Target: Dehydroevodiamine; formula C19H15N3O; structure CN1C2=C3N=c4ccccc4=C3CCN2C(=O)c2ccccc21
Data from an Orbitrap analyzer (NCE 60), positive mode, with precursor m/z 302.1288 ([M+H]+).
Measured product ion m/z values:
-----
258.102 -> I=25
272.082 -> I=33
286.097 -> I=999
287.105 -> I=162
302.129 -> I=93
-----
